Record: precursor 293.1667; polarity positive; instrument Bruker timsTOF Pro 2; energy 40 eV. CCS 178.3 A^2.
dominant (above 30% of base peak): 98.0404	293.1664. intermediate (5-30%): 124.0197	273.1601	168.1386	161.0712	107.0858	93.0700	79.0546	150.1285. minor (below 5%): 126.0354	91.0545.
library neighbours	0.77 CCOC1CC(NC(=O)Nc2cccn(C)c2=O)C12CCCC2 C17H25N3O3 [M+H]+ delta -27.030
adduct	[M+H]+
neutral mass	292.1587
formula	C16H21FN2O2
fragments	273.1601 C16H21N2O2+, 168.1386 C10H18NO+, 161.0712 C9H9N2O+, 124.0197 C6H3FNO+, 107.0858 C8H11+, 98.0404 C5H5FN+, 93.0700 C7H9+, 79.0546 C6H7+
smiles	O=C(c1ccncc1F)N1CCC2(CCC(O)CC2)CC1
